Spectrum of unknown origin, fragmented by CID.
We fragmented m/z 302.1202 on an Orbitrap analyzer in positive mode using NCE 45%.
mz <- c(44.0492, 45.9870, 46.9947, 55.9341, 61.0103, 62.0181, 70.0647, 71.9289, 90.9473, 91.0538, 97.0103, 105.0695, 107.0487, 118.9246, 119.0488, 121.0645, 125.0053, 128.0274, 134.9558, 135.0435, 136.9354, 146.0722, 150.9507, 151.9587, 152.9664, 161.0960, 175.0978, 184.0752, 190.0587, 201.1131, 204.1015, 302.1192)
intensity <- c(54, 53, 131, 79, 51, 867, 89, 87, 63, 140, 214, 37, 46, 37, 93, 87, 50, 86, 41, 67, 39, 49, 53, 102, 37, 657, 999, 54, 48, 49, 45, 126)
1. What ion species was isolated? [M+H]+
2. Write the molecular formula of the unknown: C17H19NO2S
3. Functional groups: amide, methoxy, benzene ring, pyrrolidine, thiophene
4. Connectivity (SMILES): COc1ccc(C2CCN(C(=O)Cc3cccs3)C2)cc1
